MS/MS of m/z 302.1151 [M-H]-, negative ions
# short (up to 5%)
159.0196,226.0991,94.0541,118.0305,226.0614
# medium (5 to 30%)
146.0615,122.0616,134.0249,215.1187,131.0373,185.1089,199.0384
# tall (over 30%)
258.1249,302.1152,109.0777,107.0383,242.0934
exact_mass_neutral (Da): 303.1219
Write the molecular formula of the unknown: C15H17N3O4
2D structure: COc1cc(NC(=O)c2cc(C(C)C)[nH]n2)ccc1C(=O)O
MS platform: Bruker timsTOF Pro 2
CE: stepped 20/40/60 eV
CCS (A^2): 176.9
